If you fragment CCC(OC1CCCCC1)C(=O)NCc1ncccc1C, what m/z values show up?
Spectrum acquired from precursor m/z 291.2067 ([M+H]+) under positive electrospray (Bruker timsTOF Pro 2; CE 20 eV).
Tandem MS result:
BEGIN PEAKS
106.0662:2 (C7H8N+)
123.0926:17 (C7H11N2+)
133.0766:2 (C8H9N2+)
163.1237:3 (C10H15N2+)
191.1187:5 (C11H15N2O+)
209.1292:100 (C11H17N2O2+)
291.2073:39 (C17H27N2O2+)
END PEAKS
Ion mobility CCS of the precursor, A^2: 176.1
